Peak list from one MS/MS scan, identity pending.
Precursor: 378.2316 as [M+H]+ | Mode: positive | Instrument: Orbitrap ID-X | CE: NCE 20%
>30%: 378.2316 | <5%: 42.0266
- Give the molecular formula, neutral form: C19H31N5OS
- Functional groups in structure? tertiary amine; piperidine; piperazine; alkyne
- Enter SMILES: Cc1nnc(N2CCC(OCC#CCN3CCN(C(C)C)CC3)CC2)s1
- What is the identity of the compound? 1-(4-{[1-(5-methyl-1,3,4-thiadiazol-2-yl)piperidin-4-yl]oxy}but-2-yn-1-yl)-4-(propan-2-yl)piperazine
